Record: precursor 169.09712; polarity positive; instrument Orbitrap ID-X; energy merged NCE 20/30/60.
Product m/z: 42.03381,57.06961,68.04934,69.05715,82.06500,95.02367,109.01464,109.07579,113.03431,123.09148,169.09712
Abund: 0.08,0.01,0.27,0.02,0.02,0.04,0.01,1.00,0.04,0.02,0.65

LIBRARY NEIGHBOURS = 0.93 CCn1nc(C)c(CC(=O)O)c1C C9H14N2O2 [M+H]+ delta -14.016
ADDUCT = [M+H]+
CANDIDATE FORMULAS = C8H12N2O2 (-0.2 ppm)
FORMULA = C8H12N2O2
NEUTRAL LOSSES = C2H4O2 (acetic acid) to 109.07579
SMILES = Cc1nn(C)cc1CCC(=O)O
NAME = 3-(1,3-dimethyl-1H-pyrazol-4-yl)propanoic acid
